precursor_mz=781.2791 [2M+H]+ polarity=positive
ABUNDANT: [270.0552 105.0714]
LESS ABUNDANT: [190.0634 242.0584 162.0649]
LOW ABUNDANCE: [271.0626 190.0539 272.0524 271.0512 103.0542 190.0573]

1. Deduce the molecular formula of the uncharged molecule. C18H22N4O4S
2. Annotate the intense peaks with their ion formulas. 242.0584 C9H12N3O3S+, 162.0649 C8H8N3O+, 105.0714 C8H9+
3. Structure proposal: Cc1ccc(CNC(=O)Cn2cnc3c(c2=O)CCN(S(C)(=O)=O)C3)cc1
4. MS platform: Bruker timsTOF Pro 2
5. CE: 60 eV
6. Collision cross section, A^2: 263.2
